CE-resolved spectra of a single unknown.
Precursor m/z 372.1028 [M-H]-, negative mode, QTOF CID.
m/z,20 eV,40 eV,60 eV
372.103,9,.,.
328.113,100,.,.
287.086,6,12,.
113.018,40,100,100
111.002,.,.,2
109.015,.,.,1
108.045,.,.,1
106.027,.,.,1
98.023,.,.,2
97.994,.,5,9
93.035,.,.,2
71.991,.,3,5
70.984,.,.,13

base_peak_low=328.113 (C17H18N3O2S-); base_peak_high=113.018 (C4H5N2S-)
Fragments: 328.113 C17H18N3O2S-, 113.018 C4H5N2S-
Formula: C18H19N3O4S
Smiles: CC(c1ccccc1)N1CC(C(=O)NCc2nc(C(=O)O)cs2)CC1=O
